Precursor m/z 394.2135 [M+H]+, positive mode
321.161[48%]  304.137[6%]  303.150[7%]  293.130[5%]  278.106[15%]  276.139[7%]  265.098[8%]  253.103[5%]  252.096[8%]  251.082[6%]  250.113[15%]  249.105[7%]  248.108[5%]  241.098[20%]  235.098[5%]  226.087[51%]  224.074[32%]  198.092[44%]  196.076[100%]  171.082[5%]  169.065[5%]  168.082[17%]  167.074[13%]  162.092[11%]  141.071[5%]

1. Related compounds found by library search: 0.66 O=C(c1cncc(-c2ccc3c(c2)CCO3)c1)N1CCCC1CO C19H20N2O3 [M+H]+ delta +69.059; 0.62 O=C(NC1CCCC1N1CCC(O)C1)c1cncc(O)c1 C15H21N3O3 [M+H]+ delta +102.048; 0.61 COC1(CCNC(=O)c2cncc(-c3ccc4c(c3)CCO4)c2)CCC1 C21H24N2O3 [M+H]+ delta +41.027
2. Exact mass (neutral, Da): 393.2052
3. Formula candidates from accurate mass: C12H30ClF2N7O3 (-1.1 ppm), C23H27N3O3 (+2.5 ppm), C21H29F2N3S (+3.0 ppm), C18H27F4N3O2 (+5.8 ppm), C16H24FN9O2 (+6.4 ppm); 61 CHNOPSFCl formulas within 10 ppm
4. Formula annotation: C23H27N3O3
5. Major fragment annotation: 321.161 C20H21N2O2+; 226.087 C14H12NO2+; 196.076 C13H10NO+
6. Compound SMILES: C1COc2ccc(-c3cncc(C(=O)NC4(C(=O)N(C)C)CCCCC4)c3)cc21
7. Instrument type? Bruker timsTOF Pro 2
8. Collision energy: 60 eV
9. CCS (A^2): 207.7
